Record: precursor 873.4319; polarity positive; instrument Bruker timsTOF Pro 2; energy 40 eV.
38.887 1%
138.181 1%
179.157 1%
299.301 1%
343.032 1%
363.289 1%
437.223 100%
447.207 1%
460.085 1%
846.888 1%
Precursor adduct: [2M+H]+. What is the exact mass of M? 436.2144. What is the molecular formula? C21H32N4O4S. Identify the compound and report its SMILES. CC(C)CNS(=O)(=O)c1ccc(C(=O)N2CCC(N3CCCC3C(N)=O)CC2)cc1.
